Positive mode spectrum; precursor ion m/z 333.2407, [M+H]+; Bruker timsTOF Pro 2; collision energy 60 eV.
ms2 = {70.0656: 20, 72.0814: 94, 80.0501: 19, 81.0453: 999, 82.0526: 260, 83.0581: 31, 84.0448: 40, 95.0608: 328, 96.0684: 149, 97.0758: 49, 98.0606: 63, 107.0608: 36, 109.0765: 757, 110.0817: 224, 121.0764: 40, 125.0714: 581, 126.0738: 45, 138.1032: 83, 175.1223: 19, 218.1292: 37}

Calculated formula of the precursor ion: C17H29N6O+. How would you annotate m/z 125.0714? C6H9N2O+. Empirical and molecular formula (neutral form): C17H28N6O. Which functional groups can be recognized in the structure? secondary amine; tertiary amine; morpholine; pyrazole. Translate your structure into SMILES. CCN1CCOC(CNCc2ccnn2CC)C1c1cnn(C)c1.
